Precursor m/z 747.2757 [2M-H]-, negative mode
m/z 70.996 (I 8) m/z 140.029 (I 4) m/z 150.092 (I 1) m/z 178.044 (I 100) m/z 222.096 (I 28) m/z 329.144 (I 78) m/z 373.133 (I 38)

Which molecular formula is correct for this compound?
C18H22N4O3S
Write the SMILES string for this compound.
OC(=O)C1CC2CCCCC2N1C(=O)c1sc(-c2cnn(C)c2)nc1C
MS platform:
Bruker timsTOF Pro 2
Collision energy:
60 eV
Collision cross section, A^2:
263.3
